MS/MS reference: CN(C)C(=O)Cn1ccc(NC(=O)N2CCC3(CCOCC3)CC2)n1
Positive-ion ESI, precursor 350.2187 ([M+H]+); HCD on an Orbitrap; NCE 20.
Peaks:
156.138 30
159.117 9
195.088 82
204.113 3
221.067 6
350.219 100
